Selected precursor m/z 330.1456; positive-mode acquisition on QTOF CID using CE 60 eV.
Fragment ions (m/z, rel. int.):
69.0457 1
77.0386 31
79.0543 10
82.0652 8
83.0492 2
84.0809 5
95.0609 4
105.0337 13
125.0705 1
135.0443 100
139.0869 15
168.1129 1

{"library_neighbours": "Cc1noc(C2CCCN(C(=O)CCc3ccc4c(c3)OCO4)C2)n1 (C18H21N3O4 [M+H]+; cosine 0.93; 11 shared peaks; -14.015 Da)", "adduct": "[M+H]+", "neutral_mass": "329.1376", "candidate_formulas": "C17H19N3O4 (+2.3 ppm), C9H23N5O6S (+4.3 ppm), C17H19F4NO (-5.9 ppm), C15H18F3N3O2 (+9.8 ppm); 47 CHNOPSFCl formulas within 10 ppm", "formula": "C17H19N3O4", "fragments": "139.0869 C7H11N2O+, 135.0443 C8H7O2+, 105.0337 C7H5O+, 95.0609 C5H7N2+, 84.0809 C5H10N+, 82.0652 C5H8N+, 79.0543 C6H7+, 77.0386 C6H5+", "diagnostic_ions": "135.0443 = methylenedioxybenzyl or methoxybenzoyl, 84.0809 = tetrahydropyridinium (piperidine type), 77.0386 = phenyl", "smiles": "Cc1noc(C2CCCN(C(=O)Cc3ccc4c(c3)OCO4)C2)n1"}
